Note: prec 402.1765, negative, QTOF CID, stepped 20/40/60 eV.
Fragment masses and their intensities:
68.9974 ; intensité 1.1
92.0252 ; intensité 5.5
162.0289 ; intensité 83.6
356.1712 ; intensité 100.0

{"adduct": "[M+HCOO]-", "formula": "C16H22F3N5O", "fragments": "356.1712 C16H21F3N5O-, 162.0289 C5H3F3N3-, 92.0252 C4H2N3-", "neutral_losses": "CH2O2 (formic acid from the adduct) to 356.1712", "smiles": "FC(F)(F)c1ccnc(NCCNC(=O)C2CC2C2CCNCC2)n1"}
